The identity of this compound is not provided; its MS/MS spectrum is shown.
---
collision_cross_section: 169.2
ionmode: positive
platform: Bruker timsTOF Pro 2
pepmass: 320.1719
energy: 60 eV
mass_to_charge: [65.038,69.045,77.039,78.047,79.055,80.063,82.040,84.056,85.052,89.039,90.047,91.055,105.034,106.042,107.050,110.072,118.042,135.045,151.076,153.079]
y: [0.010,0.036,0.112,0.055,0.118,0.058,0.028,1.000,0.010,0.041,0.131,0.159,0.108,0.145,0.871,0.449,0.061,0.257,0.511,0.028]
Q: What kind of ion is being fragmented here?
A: [M+H]+
Q: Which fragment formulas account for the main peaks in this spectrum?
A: 151.076 C9H11O2+; 135.045 C8H7O2+; 110.072 C5H8N3+; 107.050 C7H7O+; 106.042 C5H4N3+; 91.055 C7H7+; 90.047 C7H6+; 84.056 C3H6N3+
Q: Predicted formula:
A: C15H21N5O3
Q: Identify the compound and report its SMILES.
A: c1cc(CNC(=O)NC(C)c2nncn2C)cc(OC)c1OC
